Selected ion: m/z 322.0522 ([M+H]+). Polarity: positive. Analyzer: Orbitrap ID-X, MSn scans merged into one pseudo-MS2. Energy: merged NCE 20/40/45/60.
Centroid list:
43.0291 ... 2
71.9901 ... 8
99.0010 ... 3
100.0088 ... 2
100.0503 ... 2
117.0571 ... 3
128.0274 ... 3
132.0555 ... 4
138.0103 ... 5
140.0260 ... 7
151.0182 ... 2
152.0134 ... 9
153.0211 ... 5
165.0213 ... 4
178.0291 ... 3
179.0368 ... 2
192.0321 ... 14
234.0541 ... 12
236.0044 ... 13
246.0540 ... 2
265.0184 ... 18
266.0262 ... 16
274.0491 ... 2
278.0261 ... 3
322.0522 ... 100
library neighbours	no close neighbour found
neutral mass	321.0451
formula	C13H12ClN5OS
fragments	266.0262 C10H9ClN5S+; 236.0044 C10H7ClN3S+; 234.0541 C10H9ClN5+
rdbe	10
smiles	Clc1cccc(N2C=Nn3c(nnc3SCC(C)=O)C2)c1
name	1-{[7-(3-chlorophenyl)-7,8-dihydro[1,2,4]triazolo[3,4-f][1,2,4]triazin-3-yl]sulfanyl}acetone
